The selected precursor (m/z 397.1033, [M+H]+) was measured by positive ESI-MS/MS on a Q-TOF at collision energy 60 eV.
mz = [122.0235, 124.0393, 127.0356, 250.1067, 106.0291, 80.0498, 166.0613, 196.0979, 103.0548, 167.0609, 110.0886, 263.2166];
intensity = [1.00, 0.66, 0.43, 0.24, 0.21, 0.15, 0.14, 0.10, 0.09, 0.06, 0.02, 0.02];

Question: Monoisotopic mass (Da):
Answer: 396.0955
Question: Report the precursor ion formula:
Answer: C18H19F2N2O4S+
Question: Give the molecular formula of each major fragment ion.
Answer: 127.0356 C7H5F2+
Question: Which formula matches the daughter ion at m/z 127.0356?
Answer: C7H5F2+
Question: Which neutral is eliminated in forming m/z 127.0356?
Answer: C11H14N2O4S
Question: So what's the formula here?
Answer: C18H18F2N2O4S
Question: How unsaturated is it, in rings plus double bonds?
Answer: 10
Question: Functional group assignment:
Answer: lactam; methoxy; sulfonamide; benzene ring; aryl fluoride
Question: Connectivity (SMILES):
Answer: COCC(NS(=O)(=O)c1ccc2c(c1)C(=O)NCC2)c1ccc(F)c(F)c1
